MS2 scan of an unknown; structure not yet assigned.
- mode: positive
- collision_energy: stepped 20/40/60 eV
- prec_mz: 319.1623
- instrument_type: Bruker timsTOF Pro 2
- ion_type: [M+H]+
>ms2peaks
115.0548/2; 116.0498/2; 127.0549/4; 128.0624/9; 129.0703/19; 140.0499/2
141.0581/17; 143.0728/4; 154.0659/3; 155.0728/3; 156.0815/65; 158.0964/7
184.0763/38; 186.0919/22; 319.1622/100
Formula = C18H20F2N2O
Smiles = Cc1ccc2cc(C(=O)N3CCC(F)(F)C(C)C3)c(C)nc2c1
Name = 3-(4,4-difluoro-3-methylpiperidine-1-carbonyl)-2,7-dimethylquinoline
